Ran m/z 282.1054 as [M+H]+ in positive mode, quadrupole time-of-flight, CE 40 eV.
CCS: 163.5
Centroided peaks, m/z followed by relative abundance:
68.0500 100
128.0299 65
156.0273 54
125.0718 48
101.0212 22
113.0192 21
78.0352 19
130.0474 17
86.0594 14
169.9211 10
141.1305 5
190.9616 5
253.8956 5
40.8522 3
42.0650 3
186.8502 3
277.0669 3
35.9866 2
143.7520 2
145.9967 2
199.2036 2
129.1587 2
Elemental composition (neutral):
C13H13F2N3O2
What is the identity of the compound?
N-(1-cyanopropan-2-yl)-N'-(3,5-difluorophenyl)-N-methylethanediamide
Structure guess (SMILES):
CC(CC#N)N(C)C(=O)C(=O)Nc1cc(F)cc(F)c1
